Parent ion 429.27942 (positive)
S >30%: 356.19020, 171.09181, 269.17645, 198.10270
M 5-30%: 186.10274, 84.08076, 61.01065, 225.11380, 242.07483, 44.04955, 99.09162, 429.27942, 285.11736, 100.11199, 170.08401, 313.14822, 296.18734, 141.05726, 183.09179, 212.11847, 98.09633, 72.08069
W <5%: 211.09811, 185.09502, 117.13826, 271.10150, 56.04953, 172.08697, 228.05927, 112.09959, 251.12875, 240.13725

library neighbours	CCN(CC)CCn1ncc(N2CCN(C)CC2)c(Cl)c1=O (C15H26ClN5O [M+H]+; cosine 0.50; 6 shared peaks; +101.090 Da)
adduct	[M+H]+
candidate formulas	C23H36N6S (-0.2 ppm), C18H39F2N4O3P (-1.5 ppm), C19H39ClF2N4O2 (-1.9 ppm), C14H36N8O7 (+3.4 ppm), C17H41ClN6O2S (+5.0 ppm); 32 CHNOPSFCl formulas within 5 ppm
formula	C23H36N6S
fragments	356.19020 C19H26N5S+, 269.17645 C16H21N4+, 198.10270 C12H12N3+, 186.10274 C11H12N3+, 171.09181 C11H11N2+
neutral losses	C4H11N (diethylamine) to 356.19020
class	Diazinanes / Piperazines
smiles	c1(NC(=S)NCCN(CC)CC)ccc2nc(N3CCN(CC)CC3)cc(C)c2c1
name	D-I03
instrument	Orbitrap ID-X, MSn scans merged into one pseudo-MS2
collision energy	merged NCE 20/30/40/60
